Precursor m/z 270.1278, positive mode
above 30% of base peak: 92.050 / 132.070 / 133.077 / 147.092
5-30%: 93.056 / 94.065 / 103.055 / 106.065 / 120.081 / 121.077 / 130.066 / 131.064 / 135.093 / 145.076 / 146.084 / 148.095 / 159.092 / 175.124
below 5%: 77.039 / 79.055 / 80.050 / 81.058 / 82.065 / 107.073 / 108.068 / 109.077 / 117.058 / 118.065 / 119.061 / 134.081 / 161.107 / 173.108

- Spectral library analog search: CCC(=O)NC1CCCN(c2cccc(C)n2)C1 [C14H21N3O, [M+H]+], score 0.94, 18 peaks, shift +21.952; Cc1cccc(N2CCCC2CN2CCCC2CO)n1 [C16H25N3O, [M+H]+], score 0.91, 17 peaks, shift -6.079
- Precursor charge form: [M+H]+
- What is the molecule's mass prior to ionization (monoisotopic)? 269.1198
- Top-ranked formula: C12H19N3O2S
- Peak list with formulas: 147.092 C9H11N2+, 133.077 C8H9N2+, 132.070 C8H8N2+, 121.077 C7H9N2+, 92.050 C6H6N+
- Which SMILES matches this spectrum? Cc1cccc(N2CCCC(NS(C)(=O)=O)C2)n1
- Instrument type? Bruker timsTOF Pro 2
- Which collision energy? 60 eV
- CCS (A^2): 154.6
